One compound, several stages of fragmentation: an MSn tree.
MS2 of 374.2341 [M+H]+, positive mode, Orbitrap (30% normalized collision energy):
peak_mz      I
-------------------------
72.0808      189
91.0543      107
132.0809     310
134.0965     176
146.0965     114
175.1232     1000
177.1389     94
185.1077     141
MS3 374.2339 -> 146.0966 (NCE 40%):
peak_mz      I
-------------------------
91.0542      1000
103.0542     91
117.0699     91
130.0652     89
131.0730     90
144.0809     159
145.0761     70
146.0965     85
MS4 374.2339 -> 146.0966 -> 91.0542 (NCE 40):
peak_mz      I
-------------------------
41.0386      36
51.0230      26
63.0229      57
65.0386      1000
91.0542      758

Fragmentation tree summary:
C23H28N5+ -(C13H16N4)-> C10H12N+ -(C3H5N)-> C7H7+
Formula: C23H27N5
Class: Organoheterocyclic compounds > Azoles > Pyrazoles
Name: SANT-1
Smiles: Cc1nn(-c2ccccc2)c(C)c1C=NN1CCN(Cc2ccccc2)CC1
